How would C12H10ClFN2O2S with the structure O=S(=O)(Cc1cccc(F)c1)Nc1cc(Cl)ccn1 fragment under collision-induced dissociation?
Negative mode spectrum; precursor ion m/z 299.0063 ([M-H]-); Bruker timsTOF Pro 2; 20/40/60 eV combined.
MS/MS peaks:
299.006=1.000
189.961=0.465
170.992=0.114
126.000=0.573
95.030=0.078
90.023=0.203
